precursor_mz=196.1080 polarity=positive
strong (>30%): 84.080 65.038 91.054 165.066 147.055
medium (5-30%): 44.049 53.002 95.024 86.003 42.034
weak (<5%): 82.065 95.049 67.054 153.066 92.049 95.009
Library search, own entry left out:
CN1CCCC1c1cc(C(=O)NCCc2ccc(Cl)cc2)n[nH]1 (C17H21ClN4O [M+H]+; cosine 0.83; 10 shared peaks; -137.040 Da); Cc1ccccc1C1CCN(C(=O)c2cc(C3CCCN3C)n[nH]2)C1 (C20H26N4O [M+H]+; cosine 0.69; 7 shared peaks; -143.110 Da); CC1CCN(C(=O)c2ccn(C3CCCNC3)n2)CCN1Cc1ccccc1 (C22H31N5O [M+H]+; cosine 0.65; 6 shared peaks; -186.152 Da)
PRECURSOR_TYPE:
[M+H]+
Q: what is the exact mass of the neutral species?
195.1008
Formula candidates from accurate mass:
C9H13N3O2 (-0.3 ppm)
Molecular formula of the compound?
C9H13N3O2
Which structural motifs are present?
carboxylic acid; tertiary amine; pyrrolidine; pyrazole
Output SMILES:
CN1CCCC1c1cc(C(=O)O)n[nH]1
What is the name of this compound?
5-(1-methylpyrrolidin-2-yl)-1H-pyrazole-3-carboxylic acid
Which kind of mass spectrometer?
Orbitrap ID-X
Collision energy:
NCE 60
